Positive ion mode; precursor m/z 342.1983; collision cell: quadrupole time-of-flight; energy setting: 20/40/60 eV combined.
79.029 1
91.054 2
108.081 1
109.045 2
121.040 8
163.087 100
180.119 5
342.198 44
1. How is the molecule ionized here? [M+H]+
2. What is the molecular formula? C20H24FN3O
3. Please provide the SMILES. CC1CCc2n[nH]c(C(=O)N3CC(c4ccc(F)cc4)CC3C)c2C1
